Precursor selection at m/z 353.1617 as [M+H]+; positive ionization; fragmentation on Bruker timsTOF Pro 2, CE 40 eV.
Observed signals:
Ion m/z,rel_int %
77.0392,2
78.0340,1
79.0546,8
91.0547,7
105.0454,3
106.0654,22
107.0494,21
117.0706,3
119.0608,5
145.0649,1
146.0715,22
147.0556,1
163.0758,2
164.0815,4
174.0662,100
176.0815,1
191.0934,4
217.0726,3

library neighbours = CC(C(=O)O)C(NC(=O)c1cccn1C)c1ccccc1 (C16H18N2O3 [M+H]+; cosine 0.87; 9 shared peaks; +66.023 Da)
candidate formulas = C19H20N4O3 (+2.5 ppm), C17H22F2N4S (+3.1 ppm), C11H25ClN8OS (-4.6 ppm), C14H29ClN4S2 (+6.3 ppm), C16H24N4O3S (-7.1 ppm); 55 CHNOPSFCl formulas within 10 ppm
formula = C19H20N4O3
diagnostic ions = 91.0547 = benzyl/tropylium
smiles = c1ccc(C(NC(=O)c2cnc3cc(C)nn3c2C)C(C)C(=O)O)cc1
